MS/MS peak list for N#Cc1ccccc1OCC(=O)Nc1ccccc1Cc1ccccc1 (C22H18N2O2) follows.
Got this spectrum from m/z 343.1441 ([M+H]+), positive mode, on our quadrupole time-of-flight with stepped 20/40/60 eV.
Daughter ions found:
peakList = [(91.0545, 100, "C7H7+"), (118.0656, 5, "C8H8N+"), (119.0730, 5, "C8H9N+"), (147.0685, 2, "C9H9NO+"), (182.0972, 2, "C13H12N+"), (196.1128, 4, "C14H14N+"), (265.0981, 9, "C16H13N2O2+"), (343.1449, 8, "C22H19N2O2+")]
